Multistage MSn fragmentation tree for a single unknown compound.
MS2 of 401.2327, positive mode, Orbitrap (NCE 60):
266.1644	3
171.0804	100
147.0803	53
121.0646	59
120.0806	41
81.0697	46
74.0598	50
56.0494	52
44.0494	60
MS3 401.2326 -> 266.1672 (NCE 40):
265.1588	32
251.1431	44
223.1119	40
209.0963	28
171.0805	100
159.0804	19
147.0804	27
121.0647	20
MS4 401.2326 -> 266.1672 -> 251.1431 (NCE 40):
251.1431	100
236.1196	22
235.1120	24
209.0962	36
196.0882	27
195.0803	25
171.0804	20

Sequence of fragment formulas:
C24H33O5+ -(C5H11O4)-> C19H22O+ -(CH3)-> C18H19O+
How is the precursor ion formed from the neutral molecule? [M+H]+
What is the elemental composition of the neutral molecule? C24H32O5
Class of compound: Steroids and steroid derivatives / Pregnane steroids
Connectivity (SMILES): CCC(=O)OC1(C(C)=O)CCC2C3CCC4=CC(=O)C=CC4(C)C3C(O)CC21C
Name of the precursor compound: deprodone propionate
